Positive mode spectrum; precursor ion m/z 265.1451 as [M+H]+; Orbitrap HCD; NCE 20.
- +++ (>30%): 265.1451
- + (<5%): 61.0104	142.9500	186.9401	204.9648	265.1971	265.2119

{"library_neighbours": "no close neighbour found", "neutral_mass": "264.1375", "candidate_formulas": "C16H16N4 (+1.2 ppm), C8H17F5N4 (+1.8 ppm), C8H20N6O2S (+3.7 ppm); 6 CHNOPSFCl formulas within 5 ppm", "formula": "C16H16N4"}
